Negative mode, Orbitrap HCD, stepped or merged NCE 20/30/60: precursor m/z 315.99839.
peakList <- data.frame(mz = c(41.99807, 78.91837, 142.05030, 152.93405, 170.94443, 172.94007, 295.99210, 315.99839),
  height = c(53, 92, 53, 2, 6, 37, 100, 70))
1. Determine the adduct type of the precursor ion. [M-H]-
2. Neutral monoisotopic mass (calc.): 317.0063
3. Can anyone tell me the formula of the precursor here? C12H12BrFNO3-
4. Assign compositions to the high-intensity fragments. 295.99210 C12H11BrNO3-; 172.94007 C6H3BrF-; 142.05030 C6H8NO3-; 78.91837 Br-; 41.99807 CNO-
5. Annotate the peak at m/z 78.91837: Br-
6. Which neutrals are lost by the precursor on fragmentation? FH (hydrogen fluoride) to 295.99210
7. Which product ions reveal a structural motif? 78.91837 = bromide, 41.99807 = cyanate
8. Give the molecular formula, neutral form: C12H13BrFNO3
9. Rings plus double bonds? 6
10. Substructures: amide, alcohol, benzene ring, aryl fluoride, aryl bromide
11. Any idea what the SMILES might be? O=C(NC1(CO)CCOC1)c1ccc(Br)cc1F
